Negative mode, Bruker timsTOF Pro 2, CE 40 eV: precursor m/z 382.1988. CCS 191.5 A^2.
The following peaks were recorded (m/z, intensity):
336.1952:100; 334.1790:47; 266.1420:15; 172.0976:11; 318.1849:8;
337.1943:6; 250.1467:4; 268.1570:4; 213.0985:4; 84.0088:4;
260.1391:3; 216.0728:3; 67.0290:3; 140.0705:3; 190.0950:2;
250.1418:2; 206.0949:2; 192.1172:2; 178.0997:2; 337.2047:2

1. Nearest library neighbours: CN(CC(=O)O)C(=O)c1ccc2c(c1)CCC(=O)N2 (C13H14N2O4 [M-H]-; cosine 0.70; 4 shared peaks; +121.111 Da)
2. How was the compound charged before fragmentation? [M+HCOO]-
3. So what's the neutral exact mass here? 337.2002
4. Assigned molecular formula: C17H27N3O4
5. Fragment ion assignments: 336.1952 C17H26N3O4-, 318.1849 C17H24N3O3-, 268.1570 C14H22NO4-, 250.1467 C14H20NO3-, 172.0976 C8H14NO3-
6. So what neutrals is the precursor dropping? CH2O2 (formic acid from the adduct) to 336.1952
7. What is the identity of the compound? rac-N-[(1R,2R)-2-hydroxy-4-[(1H-pyrazol-1-yl)methyl]cyclopentyl]-4-(methoxymethyl)oxane-4-carboxamide
8. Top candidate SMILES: COCC1(C(=O)NC2CC(Cn3cccn3)CC2O)CCOCC1
